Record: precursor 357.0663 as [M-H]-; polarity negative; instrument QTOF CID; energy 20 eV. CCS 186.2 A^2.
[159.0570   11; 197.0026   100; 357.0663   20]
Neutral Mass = 358.0736
Formula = C16H14N4O4S
Precursor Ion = C16H13N4O4S-
Fragments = 197.0026 C7H5N2O3S-; 159.0570 C9H7N2O-
Smiles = NS(=O)(=O)c1ccc(NC(=O)Cc2n[nH]c(=O)c3ccccc23)cc1
